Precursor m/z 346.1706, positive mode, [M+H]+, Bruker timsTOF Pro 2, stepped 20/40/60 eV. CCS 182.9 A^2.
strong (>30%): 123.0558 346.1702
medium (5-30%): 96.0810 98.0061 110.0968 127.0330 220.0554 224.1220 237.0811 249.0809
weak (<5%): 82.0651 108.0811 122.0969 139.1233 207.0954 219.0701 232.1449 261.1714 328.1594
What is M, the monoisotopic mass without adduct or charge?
345.1623
PRECURSOR_FORMULA:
C17H24N5OS+
Determine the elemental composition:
C17H23N5OS
What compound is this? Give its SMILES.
CCc1cc(C(=O)N(Cc2nccs2)C2CC23CCNCC3)n[nH]1
